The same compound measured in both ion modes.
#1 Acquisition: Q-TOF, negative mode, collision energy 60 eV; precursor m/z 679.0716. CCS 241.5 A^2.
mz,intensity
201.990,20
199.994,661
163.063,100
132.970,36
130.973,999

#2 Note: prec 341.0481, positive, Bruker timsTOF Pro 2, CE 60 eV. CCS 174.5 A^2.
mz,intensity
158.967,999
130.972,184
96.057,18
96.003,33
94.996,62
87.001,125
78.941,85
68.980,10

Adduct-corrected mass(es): 340.0394 from 679.0716 as [2M-H]-, 340.0408 from 341.0481 as [M+H]+.
Formula:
C13H13ClN4O3S
Fragmentation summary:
from the [M+H]+ precursor, 158.967 C6H4ClOS+, 130.972 C5H4ClS+, 96.003 C5H4S+, 94.996 C5H3S+
Q: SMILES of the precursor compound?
Cc1csc(C(=O)N2Cc3nnc(C)n3CC2C(=O)O)c1Cl
